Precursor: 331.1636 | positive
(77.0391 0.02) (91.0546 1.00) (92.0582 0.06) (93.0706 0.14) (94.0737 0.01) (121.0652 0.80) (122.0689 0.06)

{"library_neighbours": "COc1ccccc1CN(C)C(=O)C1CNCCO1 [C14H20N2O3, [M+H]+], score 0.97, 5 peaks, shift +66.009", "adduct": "[M+H]+", "candidate_formulas": "C8H24Cl2N10 (+0.2 ppm), C16H21F3N2O2 (+2.5 ppm), C15H26ClF3O2 (-3.1 ppm), C13H25F3N2O2S (-7.8 ppm); 47 CHNOPSFCl formulas within 10 ppm", "formula": "C16H21F3N2O2", "precursor_ion": "C16H22F3N2O2+", "smiles": "C(C)(=O)N1CC(NCc2ccccc2OC)CCC1C(F)(F)F", "instrument": "Bruker timsTOF Pro 2", "collision_energy": "40 eV", "ccs": "173.5"}
